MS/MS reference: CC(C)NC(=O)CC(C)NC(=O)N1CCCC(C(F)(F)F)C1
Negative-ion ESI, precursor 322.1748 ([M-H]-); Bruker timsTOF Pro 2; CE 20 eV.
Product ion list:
dominant [> 30 %]: [169.0979 302.1692 322.1752]
intermediate [5–30 %]: [100.0770 201.0846]
minor [≤ 5 %]: [175.0690 221.0906 262.1566]
Collision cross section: 172.3
